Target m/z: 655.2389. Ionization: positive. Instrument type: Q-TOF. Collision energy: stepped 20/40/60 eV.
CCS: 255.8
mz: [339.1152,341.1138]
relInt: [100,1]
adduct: [2M+Na]+
neutral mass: 316.1245
formula: C17H20N2O2S
precursor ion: C34H40N4NaO4S2+
